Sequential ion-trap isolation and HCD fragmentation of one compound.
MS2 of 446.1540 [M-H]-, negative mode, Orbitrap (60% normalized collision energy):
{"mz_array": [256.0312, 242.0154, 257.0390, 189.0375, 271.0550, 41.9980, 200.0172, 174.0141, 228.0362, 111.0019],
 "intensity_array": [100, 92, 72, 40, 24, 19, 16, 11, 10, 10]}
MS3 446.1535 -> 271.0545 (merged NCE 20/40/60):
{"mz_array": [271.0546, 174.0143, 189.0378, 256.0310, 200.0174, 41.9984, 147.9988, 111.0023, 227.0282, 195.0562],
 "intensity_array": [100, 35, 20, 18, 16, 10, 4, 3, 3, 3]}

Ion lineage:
C25H24N3O3S- -(C11H13NO)-> C14H11N2O2S-
- Candidate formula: C25H25N3O3S
- Putative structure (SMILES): CCc1cccc(CC)c1NC(=O)Cn1cnc2scc(-c3ccc(OC)cc3)c2c1=O
